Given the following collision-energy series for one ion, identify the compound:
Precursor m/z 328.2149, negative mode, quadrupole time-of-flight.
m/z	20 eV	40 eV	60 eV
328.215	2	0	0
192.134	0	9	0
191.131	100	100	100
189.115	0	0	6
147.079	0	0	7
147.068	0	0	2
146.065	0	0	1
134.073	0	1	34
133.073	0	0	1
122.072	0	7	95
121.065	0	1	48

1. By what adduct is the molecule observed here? [M-H]-
2. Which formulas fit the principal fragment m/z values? 191.131 C10H15N4-; 134.073 C7H8N3-; 122.072 C6H8N3-; 121.065 C8H9O-
3. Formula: C18H27N5O
4. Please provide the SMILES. O=C(NCC1CC=CCC1)N1CCCC(c2n[nH]c(C3CC3)n2)C1
